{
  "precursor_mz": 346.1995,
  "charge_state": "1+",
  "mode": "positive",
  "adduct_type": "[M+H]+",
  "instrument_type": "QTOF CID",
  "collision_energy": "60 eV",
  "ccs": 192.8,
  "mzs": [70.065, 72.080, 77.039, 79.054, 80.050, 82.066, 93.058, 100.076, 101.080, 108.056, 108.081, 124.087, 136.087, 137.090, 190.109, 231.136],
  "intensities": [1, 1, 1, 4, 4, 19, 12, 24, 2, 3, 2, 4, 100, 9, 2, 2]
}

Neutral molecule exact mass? 345.1913. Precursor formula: C16H24N7O2+. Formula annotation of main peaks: 136.087 C7H10N3+; 100.076 C5H10NO+; 93.058 C6H7N+; 82.066 C5H8N+; 80.050 C5H6N+. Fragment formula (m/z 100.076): C5H10NO+. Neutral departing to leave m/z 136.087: C9H14N4O2. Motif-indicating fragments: 100.076 = methylene-morpholinium. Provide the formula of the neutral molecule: C16H23N7O2. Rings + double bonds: 9. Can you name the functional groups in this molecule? amide; tertiary amine; morpholine; pyrazole. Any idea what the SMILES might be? O=C(CN1CCOCC1)Nc1cnn(Cc2nnc3n2CCCC3)c1.
